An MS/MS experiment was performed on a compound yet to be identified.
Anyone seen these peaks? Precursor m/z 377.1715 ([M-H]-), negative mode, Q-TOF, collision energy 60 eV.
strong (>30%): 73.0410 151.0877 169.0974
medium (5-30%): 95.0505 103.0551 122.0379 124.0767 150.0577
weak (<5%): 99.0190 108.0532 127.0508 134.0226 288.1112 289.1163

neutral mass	378.1791
precursor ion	C19H25N2O6-
fragments	169.0974 C8H13N2O2-; 151.0877 C8H11N2O-; 103.0551 C8H7-; 95.0505 C6H7O-; 73.0410 C2H5N2O-
formula	C19H26N2O6
rdbe	8
groups	carboxylic acid; amide; lactam; methoxy; benzene ring
smiles	COc1ccc(C(CC(=O)O)NC(=O)CN2CCCCCC2=O)cc1OC
